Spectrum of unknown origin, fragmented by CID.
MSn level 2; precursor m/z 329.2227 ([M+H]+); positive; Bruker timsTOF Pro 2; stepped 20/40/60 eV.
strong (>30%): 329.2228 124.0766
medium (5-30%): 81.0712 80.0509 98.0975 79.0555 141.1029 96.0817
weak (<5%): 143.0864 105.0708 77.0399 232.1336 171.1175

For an [M+H]+ ion, the uncharged species has mass 329.2227 - 1.0073 = 328.2154 Da.
Filtering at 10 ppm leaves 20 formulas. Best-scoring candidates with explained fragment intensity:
C20H28N2O2 +1.1 ppm, 100%
C17H29FN2O3 -2.4 ppm, 93%
C13H25FN8O +5.8 ppm, 95%
C17H32N2O2S -9.2 ppm, 93%
Top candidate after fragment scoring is C20H28N2O2 at +1.1 ppm with RDBE 8.
Subformula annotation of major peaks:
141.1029 C7H13N2O+, loss of C13H16O
124.0766 C7H10NO+, loss of C13H19NO
98.0975 C6H12N+, loss of C14H17NO2
96.0817 C6H10N+, loss of C14H19NO2
81.0712 C6H9+, loss of C14H20N2O2
80.0509 C5H6N+, loss of C15H23NO2
79.0555 C6H7+, loss of C14H22N2O2
Fragment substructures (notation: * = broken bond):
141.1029 *NC(=O)N1CC2CCC1C2
124.0766 *C(=O)N1CC2CCC1C2
98.0975 *N1CC2CCC1C2
96.0817 *N1CC2CCC1C2
Confirmed: O=C(NCC1(c2ccc(C)cc2)CCOCC1)N1CC2CCC1C2 (C20H28N2O2).
